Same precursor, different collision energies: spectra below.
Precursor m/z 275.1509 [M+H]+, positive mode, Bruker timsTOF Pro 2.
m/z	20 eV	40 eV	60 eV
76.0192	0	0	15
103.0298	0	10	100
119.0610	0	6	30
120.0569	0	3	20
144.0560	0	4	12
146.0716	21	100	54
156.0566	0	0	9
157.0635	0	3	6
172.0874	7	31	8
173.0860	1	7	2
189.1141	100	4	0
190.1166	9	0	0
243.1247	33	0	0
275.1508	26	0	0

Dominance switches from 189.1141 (C10H13N4+) to 103.0298 (C6H3N2+) across the collision energy range.
Assigned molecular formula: C14H18N4O2
Report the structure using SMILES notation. COCCC(=O)N1CCN(c2cc(C#N)ccn2)CC1
What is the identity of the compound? 2-[4-(3-methoxypropanoyl)piperazin-1-yl]pyridine-4-carbonitrile
